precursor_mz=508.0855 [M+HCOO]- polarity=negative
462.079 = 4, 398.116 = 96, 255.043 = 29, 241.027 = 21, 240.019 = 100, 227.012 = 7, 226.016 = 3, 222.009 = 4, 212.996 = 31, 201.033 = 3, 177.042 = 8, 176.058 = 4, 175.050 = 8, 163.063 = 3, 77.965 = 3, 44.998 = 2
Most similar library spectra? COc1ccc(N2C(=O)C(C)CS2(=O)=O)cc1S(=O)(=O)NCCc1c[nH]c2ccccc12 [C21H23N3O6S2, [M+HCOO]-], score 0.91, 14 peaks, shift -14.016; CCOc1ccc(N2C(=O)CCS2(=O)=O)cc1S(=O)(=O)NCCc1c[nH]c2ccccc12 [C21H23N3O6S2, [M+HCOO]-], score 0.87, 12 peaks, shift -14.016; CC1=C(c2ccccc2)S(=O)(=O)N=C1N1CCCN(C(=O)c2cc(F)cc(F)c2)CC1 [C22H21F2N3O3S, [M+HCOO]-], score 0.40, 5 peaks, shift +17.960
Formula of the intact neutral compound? C20H21N3O6S2
Annotated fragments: 462.079 C20H20N3O6S2-, 398.116 C20H20N3O4S-
Please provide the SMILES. COc1ccc(N2C(=O)CCS2(=O)=O)cc1S(=O)(=O)NCCc1c[nH]c2ccccc12
Which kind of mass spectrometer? Orbitrap ID-X
CE: NCE 15/20/60 merged
